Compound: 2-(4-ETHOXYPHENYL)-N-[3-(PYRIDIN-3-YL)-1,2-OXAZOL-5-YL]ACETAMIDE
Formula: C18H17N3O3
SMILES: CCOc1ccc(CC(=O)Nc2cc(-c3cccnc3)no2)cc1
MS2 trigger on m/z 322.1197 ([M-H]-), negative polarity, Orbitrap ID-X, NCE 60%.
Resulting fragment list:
# 30-100%
131.0369
# 5-30%
41.9980 65.9979 72.9925 106.0417
# 0-5%
103.0295 104.0499 132.0209 160.0508 160.0757
